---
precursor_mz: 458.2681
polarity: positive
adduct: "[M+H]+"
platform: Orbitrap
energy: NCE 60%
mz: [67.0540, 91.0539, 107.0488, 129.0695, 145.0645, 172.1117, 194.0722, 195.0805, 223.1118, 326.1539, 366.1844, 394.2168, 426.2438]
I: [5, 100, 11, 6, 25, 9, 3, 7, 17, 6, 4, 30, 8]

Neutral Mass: 457.2617
Precursor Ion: C30H36NO3+
Fragments: 394.2168 C28H28NO+; 145.0645 C10H9O+; 91.0539 C7H7+
Diagnostic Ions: 91.0539 = benzyl/tropylium
Formula: C30H35NO3
Rdbe: 14
Groups: phenol, methoxy, aniline nitrogen, benzene ring, piperidine
Smiles: COC(OC)C1CCN(c2ccc(C3c4ccc(O)cc4CCC3c3ccccc3)cc2)CC1
